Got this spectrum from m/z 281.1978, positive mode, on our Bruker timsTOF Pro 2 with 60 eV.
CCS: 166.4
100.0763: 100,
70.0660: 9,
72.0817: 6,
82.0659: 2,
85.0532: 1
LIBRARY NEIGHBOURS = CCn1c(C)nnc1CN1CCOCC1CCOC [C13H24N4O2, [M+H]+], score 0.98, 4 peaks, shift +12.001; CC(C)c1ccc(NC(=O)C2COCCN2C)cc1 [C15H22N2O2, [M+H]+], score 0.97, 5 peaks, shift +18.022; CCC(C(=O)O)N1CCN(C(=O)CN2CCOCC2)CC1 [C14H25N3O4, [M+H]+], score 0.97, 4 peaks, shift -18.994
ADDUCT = [M+H]+
NEUTRAL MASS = 280.1899
FORMULA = C14H24N4O2
PRECURSOR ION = C14H25N4O2+
SMILES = c1(C2CC2)nnc(CN2CCOCC2CCOC)n1C
NAME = 4-[(5-cyclopropyl-4-methyl-4H-1,2,4-triazol-3-yl)methyl]-3-(2-methoxyethyl)morpholine
